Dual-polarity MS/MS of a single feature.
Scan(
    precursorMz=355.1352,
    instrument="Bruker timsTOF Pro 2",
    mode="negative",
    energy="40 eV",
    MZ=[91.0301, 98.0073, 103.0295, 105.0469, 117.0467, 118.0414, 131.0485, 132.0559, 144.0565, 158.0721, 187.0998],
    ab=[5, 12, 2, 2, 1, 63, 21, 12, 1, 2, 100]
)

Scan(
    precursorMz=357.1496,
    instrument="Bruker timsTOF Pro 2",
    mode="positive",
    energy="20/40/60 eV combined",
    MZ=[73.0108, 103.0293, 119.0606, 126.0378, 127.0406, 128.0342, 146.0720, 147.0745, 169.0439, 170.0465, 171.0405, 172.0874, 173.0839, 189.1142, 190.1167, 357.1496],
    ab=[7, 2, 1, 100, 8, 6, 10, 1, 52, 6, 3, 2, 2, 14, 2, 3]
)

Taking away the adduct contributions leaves 356.1425 from 355.1352 as [M-H]-; 356.1423 from 357.1496 as [M+H]+.
1. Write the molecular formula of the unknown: C17H20N6OS
2. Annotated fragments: from the [M+H]+ precursor, 189.1142 C10H13N4+; 169.0439 C7H9N2OS+; 146.0720 C8H8N3+; 126.0378 C6H8NS+
3. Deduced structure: Cc1csc(C(C)NC(=O)N2CCN(c3ccc(C#N)cn3)CC2)n1
